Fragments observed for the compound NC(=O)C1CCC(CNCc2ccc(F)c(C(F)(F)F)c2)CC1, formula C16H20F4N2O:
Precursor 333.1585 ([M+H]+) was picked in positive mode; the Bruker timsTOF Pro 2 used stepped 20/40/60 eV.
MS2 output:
dominant at m/z 140.1076 [C8H14NO+]; 177.0329; 333.1590 [C16H21F4N2O+].
intermediate at m/z 95.0861 [C7H11+]; 97.1017 [C7H13+]; 127.0359 [C7H5F2+].
minor at m/z 122.0974; 123.0807 [C8H11O+]; 137.0200 [C8H3F2+]; 157.0264 [C8H4F3+].
